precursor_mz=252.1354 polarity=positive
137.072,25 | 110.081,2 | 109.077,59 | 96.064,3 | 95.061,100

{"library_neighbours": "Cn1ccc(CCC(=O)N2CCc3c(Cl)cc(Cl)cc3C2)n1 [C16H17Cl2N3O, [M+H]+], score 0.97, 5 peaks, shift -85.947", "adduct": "[M+H]+", "neutral_mass": "251.1270", "formula": "C12H17N3O3", "smiles": "Cn1ccc(CCC(=O)N2CCCC2C(=O)O)n1", "instrument": "Bruker timsTOF Pro 2", "collision_energy": "40 eV"}
